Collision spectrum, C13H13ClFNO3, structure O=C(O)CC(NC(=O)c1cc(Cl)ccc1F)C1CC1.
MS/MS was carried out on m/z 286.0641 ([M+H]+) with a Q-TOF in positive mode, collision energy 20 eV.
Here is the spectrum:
mz,intensity,formula
71.0501,70,C4H7O+
95.0500,134,
113.0603,181,C6H9O2+
156.9856,432,C7H3ClFO+
174.0122,999,C7H6ClFNO+
226.0433,772,C11H10ClFNO+
268.0540,108,C13H12ClFNO2+
286.0649,120,C13H14ClFNO3+
